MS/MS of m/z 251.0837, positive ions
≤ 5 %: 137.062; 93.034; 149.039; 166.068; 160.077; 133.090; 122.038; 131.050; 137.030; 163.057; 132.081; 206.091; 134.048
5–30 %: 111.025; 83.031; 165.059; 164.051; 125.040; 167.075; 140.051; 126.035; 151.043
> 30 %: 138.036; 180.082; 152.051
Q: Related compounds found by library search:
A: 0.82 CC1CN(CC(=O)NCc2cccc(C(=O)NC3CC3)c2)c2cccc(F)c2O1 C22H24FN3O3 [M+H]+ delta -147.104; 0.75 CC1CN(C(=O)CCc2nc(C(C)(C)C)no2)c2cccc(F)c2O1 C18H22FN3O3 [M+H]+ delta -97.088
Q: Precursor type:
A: [M+H-NH3]+
Q: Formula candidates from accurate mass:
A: C12H14FN3O3 (+3.9 ppm), C10H16F3N3S (+4.8 ppm), C10H11F2N7 (-5.3 ppm), C15H13N3O2 (+8.2 ppm), C9H18FN3O3S (-8.7 ppm); 19 CHNOPSFCl formulas within 10 ppm
Q: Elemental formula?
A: C12H14FN3O3
Q: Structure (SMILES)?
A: CC1CN(CC(=O)NC(N)=O)c2cccc(F)c2O1
Q: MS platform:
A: Bruker timsTOF Pro 2
Q: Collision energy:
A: 40 eV
Q: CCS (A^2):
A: 159.6
